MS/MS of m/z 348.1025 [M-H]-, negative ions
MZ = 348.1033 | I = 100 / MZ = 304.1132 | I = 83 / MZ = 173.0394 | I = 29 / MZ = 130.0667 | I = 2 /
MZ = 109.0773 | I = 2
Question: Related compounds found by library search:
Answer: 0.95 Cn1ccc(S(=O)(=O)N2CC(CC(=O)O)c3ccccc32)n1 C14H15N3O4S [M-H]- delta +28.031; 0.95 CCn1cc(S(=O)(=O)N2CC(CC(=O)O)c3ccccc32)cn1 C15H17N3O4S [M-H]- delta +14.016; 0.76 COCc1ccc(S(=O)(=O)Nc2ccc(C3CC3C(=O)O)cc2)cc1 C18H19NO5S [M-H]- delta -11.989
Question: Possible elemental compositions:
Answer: C16H19N3O4S (+0.4 ppm), C14H21F2N3OS2 (+1.0 ppm), C16H17ClFN5O (-2.3 ppm), C9H19F3N5O4P (-8.3 ppm); 84 CHNOPSFCl formulas within 10 ppm
Question: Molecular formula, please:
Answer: C16H19N3O4S
Question: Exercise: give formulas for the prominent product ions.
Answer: 304.1132 C15H18N3O2S-
Question: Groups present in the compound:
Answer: carboxylic acid; aniline nitrogen; sulfonamide; benzene ring; pyrazole
Question: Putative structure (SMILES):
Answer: CCc1nn(C)cc1S(=O)(=O)N1CC(CC(=O)O)c2ccccc21
Question: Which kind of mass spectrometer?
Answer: Bruker timsTOF Pro 2
Question: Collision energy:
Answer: 20 eV
Question: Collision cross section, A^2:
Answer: 175.0
